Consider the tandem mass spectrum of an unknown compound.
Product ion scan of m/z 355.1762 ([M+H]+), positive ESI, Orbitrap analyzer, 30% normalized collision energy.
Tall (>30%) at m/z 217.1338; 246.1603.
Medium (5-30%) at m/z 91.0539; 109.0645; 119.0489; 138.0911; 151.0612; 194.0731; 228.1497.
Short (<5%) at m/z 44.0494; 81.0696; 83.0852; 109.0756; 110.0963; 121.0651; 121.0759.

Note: [M+H]+ assumed; M = 355.1762 - 1.0073 = 354.1689 Da.
Candidates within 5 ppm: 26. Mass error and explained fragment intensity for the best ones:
C19H22N4O3 -0.8 ppm, 97%
C10H24FN8O3P -1.1 ppm, 88%
C14H23ClN8O +1.7 ppm, 100%
C13H23N8O2P +2.2 ppm, 100%
C16H23FN4O4 -4.0 ppm, 100%
Result: C19H22N4O3 (-0.8 ppm, RDBE 11). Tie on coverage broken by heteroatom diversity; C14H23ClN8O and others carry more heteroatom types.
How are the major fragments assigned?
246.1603 C14H20N3O+, loss of C5H3NO2
228.1497 C14H18N3+, loss of C5H5NO3
217.1338 C13H17N2O+, loss of C6H6N2O2
194.0731 C14H10O+, loss of C5H13N4O2
138.0911 C8H12NO+, loss of C11H11N3O2
119.0489 C8H7O+, loss of C11H16N4O2
109.0645 C7H9O+, loss of C12H14N4O2
Give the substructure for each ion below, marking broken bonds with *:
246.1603 *Nc1ccc(NC(=O)C2CC23CCNCC3)cc1
138.0911 *C(=O)C1CC12CCNCC2
Result: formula C19H22N4O3, SMILES Cc1oncc1C(=O)Nc1ccc(NC(=O)C2CC23CCNCC3)cc1
